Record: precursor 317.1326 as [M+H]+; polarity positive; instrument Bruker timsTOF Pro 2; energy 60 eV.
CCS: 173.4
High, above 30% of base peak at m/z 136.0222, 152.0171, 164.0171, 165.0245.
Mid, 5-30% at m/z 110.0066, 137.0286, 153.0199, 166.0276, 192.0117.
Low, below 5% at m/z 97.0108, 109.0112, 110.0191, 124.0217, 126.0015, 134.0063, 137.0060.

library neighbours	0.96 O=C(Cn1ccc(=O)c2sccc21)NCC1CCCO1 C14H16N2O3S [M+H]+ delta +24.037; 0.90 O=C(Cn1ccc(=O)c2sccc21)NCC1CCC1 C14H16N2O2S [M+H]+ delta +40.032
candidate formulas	C17H17F5 (+0.9 ppm), C12H15F3N6O (-2.0 ppm), C17H20N2O2S (+2.5 ppm), C16H22ClFO3 (+3.7 ppm), C13H26ClFO3S (-7.0 ppm); 53 CHNOPSFCl formulas within 10 ppm
formula	C17H20N2O2S
precursor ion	C17H21N2O2S+
fragments	192.0117 C9H6NO2S+; 165.0245 C8H7NOS+; 164.0171 C8H6NOS+; 152.0171 C7H6NOS+; 136.0222 C7H6NS+
smiles	CC(C1CC1)N(C(=O)Cn1ccc(=O)c2sccc21)C1CC1
